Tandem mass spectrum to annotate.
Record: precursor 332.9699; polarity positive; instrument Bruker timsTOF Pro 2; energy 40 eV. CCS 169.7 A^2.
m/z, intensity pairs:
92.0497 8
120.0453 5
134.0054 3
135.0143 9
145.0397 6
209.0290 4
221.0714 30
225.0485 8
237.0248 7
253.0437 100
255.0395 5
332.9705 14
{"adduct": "[M+H]+", "neutral_mass": "331.9619", "precursor_ion": "C14H10BrN2OS+", "fragments": "253.0437 C14H9N2OS+; 237.0248 C14H7NOS+; 225.0485 C13H9N2S+; 145.0397 C8H5N2O+", "neutral_losses": "BrH (hydrogen bromide) to 253.0437", "formula": "C14H9BrN2OS", "rdbe": "11", "groups": "benzene ring, thiophene, pyrimidine, aryl bromide", "smiles": "c1cccc2nc(C=Cc3cc(Br)cs3)[nH]c(=O)c12"}
